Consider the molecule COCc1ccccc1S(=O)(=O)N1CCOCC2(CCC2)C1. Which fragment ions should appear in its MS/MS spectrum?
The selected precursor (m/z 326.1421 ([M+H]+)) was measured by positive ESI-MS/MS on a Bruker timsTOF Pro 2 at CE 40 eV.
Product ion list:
# m/z|I(rel)|label
196.043|7|C9H10NO2S+
185.027|8|C8H9O3S+
155.017|8|C7H7O2S+
153.001|3|C7H5O2S+
139.099|8|C8H13NO+
138.092|15|C8H12NO+
137.006|4|C7H5OS+
125.006|7|C6H5OS+
124.076|2|C7H10NO+
117.058|7|
111.027|3|C6H7S+
110.097|16|C7H12N+
109.011|19|C6H5S+
108.082|3|C7H10N+
105.071|2|C8H9+
91.055|100|C7H7+
81.071|17|C6H9+
79.055|9|C6H7+
77.039|4|C6H5+
CCS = 164.4
